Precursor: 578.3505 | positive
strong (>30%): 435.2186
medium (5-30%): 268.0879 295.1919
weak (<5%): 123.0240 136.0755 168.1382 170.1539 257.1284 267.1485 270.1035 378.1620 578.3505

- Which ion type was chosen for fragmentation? [M+H]+
- So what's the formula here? C33H44FN5O3
- Deduced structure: CC(C)NC(=O)C1CCC(n2c(NC(=O)c3ccc(F)cc3)nc3ccc(CN4CCC(C(C)(C)O)CC4)cc32)CC1
- Assigned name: Belizatinib
- Which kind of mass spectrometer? Orbitrap ID-X
- Which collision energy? NCE 30
